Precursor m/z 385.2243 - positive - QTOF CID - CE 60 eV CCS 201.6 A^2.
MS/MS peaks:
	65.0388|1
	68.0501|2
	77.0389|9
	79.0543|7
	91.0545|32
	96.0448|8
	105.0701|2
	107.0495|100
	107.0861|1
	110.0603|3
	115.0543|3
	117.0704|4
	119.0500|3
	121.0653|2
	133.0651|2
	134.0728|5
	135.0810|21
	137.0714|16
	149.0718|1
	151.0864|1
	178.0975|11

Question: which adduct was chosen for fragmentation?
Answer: [M+H]+
Question: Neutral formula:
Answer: C21H28N4O3
Question: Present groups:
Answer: amide, methoxy, tertiary amine, benzene ring, pyrimidine
Question: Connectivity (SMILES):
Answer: CCOc1ccccc1C(CC)NC(=O)CN1CCc2ncnc(OC)c2C1
